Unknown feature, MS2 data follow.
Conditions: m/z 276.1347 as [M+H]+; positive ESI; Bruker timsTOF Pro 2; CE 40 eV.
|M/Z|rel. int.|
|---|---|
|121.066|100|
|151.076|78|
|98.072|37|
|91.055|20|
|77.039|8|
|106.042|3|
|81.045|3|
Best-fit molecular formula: C14H17N3O3. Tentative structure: COc1ccc(CC(=O)Nc2ccn(C)n2)c(OC)c1.
